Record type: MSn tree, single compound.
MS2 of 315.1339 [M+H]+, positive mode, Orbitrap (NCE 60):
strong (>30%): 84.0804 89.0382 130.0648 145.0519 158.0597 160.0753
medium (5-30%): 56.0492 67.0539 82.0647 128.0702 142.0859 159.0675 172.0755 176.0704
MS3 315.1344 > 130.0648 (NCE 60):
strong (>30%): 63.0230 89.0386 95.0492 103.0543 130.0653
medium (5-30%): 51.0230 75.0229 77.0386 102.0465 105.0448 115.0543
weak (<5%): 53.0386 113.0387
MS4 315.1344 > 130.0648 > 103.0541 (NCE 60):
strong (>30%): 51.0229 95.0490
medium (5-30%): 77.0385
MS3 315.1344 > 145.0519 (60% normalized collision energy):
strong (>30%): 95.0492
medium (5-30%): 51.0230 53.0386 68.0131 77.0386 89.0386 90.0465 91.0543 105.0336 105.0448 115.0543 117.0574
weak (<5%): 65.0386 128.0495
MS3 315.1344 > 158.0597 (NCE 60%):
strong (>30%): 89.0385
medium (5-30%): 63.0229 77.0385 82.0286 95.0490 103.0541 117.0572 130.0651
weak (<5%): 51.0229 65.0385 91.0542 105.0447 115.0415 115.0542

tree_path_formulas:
C17H19N2O4+ -(C8H11NO4)-> C9H8N+ -(CHN)-> C8H7+
C17H19N2O4+ -(C8H12NO3)-> C9H7NO+
C17H19N2O4+ -(C7H11NO3)-> C10H8NO+
FORMULA	C17H18N2O4
SMILES	Cn1c(C(=O)N2CCCC(C(=O)O)C2)cc(=O)c2ccccc21
